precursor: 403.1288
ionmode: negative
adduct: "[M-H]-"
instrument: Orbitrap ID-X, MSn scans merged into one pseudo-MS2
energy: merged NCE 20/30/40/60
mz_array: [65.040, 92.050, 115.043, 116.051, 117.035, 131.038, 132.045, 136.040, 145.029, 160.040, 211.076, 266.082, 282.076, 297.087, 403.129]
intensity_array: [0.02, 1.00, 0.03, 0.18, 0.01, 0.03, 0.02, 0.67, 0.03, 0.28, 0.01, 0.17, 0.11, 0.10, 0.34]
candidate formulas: C17H25ClN2O7 (+2.6 ppm), C23H20N2O5 (-2.8 ppm), C21H19F3N2O3 (+3.2 ppm); 88 CHNOPSFCl formulas within 5 ppm
formula: C23H20N2O5
precursor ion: C23H19N2O5-
fragments: 160.040 C9H6NO2-, 136.040 C7H6NO2-, 92.050 C6H6N-
class: Carboxylic acids and derivatives / Amino acids, peptides, and analogues
groups: carboxylic acid; amide; phenol; benzene ring
smiles: O=C(O)c1ccc(NC(=O)C(Cc2ccc(O)cc2)NC(=O)c2ccccc2)cc1
name: bentiromide
